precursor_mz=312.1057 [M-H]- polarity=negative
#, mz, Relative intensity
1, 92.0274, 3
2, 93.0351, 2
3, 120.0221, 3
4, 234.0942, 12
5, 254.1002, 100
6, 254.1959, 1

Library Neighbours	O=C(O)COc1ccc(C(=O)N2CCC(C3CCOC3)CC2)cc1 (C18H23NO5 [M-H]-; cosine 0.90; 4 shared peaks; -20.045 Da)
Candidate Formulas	C15H17F2NO4 (+1.3 ppm), C16H18F3NS (+5.7 ppm), C13H25ClFNS2 (+9.2 ppm); 41 CHNOPSFCl formulas within 10 ppm
Formula	C15H17F2NO4
Smiles	C1CN(C(=O)c2ccc(OCC(=O)O)cc2)CCC1C(F)F
Instrument	Bruker timsTOF Pro 2
Collision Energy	40 eV
Ccs	182.5
